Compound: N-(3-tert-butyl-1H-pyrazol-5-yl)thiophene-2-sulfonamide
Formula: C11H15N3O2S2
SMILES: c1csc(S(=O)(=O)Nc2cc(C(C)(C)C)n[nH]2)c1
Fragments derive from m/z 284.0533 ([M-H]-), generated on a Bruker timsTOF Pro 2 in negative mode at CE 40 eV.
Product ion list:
# high (over 30%)
146.9579 [C4H3O2S2-], 82.9964 [C4H3S-]
# mid (5 to 30%)
268.0221 [C10H10N3O2S2-]
# low (up to 5%)
284.0535 [C11H14N3O2S2-]
